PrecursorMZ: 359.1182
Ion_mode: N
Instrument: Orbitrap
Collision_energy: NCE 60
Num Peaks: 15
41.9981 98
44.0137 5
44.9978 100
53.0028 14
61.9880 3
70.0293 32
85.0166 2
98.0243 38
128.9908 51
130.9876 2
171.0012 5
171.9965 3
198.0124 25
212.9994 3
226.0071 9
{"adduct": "[M+HCOO]-", "neutral_mass": "314.1197", "candidate_formulas": "C15H20ClFN2O2 (+0.8 ppm), C13H16F2N4O3 (+3.0 ppm), C11H18F4N4S (+3.7 ppm), C9H15FN10S (+4.5 ppm), C14H25Cl2FO2 (-5.0 ppm); 23 CHNOPSFCl formulas within 5 ppm", "formula": "C15H20ClFN2O2", "rdbe": "6", "smiles": "O=C(NC(CO)CN1CCCCC1)c1cc(F)cc(Cl)c1"}
